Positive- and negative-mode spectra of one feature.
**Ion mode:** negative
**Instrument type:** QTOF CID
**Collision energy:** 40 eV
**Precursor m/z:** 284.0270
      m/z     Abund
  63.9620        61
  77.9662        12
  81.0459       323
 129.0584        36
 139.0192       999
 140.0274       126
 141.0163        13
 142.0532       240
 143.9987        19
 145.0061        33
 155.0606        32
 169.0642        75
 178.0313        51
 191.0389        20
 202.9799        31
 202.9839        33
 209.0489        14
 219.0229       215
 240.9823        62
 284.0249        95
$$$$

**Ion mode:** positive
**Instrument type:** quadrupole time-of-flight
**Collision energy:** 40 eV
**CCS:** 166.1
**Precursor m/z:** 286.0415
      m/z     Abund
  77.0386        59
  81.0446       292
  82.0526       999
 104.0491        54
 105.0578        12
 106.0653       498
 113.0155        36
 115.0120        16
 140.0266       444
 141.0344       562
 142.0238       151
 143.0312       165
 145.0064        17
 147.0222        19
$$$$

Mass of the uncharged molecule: 285.0343 from 284.0270 as [M-H]-, 285.0342 from 286.0415 as [M+H]+.
FORMULA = C11H12ClN3O2S
FRAGMENTS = from the [M-H]- precursor, 240.9823 C9H6ClN2O2S-, 219.0229 C10H7N2O2S-, 140.0274 C7H7ClN-, 81.0459 C4H5N2-, 63.9620 O2S-
SMILES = Cc1ccc(NS(=O)(=O)c2cnn(C)c2)cc1Cl
